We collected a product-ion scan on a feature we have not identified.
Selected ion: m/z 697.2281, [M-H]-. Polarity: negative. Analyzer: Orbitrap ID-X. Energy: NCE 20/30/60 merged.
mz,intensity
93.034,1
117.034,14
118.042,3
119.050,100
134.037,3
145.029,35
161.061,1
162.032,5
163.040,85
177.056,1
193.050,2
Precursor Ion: C39H37O12-
Formula: C39H38O12
Class: Lignans, neolignans and related compounds
Name: Dadahol A
Smiles: COc1cc(C(O)C(COC(=O)C=Cc2ccc(O)cc2)Oc2c(OC)cc(C=CCOC(=O)C=Cc3ccc(O)cc3)cc2OC)ccc1O
